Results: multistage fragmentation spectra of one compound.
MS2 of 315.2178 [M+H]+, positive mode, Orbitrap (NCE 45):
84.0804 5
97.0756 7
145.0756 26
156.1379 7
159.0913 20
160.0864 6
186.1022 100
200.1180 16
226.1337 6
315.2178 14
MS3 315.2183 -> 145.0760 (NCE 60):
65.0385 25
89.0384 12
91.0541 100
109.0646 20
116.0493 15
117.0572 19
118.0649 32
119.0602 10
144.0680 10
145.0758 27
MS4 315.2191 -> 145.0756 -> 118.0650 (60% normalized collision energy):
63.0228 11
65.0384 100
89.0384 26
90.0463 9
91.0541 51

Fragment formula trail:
C18H27N4O+ -(C9H18N2O)-> C9H9N2+ -(CHN)-> C8H8N+
FORMULA: C18H26N4O
SMILES: Cc1ccc2ncnc(N3CCN(CC(C)(C)O)CC3C)c2c1
